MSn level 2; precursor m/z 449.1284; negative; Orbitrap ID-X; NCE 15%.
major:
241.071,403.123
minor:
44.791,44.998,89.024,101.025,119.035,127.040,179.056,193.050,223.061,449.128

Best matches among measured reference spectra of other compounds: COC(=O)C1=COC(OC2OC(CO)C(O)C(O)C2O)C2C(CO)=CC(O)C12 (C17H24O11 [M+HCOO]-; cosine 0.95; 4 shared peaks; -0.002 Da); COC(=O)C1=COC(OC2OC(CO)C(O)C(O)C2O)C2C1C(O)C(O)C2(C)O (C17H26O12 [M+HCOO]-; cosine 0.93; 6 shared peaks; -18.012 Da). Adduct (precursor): [M+HCOO]-. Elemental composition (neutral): C17H24O11. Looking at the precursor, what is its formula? C18H25O13-. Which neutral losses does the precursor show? CH2O2 (formic acid from the adduct) to 403.123. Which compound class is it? Prenol lipids / Terpene glycosides. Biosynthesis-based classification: Terpenoids > Monoterpenoids. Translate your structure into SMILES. COC(=O)C1=COC(OC2OC(CO)C(O)C(O)C2O)C2C1C=CC2(O)CO. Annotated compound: Gardenoside. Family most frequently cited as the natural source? Rubiaceae.
